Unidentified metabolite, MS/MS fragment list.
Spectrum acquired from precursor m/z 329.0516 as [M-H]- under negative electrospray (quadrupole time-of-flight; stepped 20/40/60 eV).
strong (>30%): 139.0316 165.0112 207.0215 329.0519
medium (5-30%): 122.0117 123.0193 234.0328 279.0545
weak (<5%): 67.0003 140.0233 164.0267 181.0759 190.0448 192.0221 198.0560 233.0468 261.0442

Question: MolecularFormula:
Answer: C14H13ClF2N2O3
Question: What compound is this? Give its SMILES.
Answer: Cc1cccc(CC(=O)Nc2c(OC(F)F)noc2C)c1Cl
Question: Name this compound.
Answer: 2-(2-chloro-3-methylphenyl)-N-[3-(difluoromethoxy)-5-methyl-1,2-oxazol-4-yl]acetamide
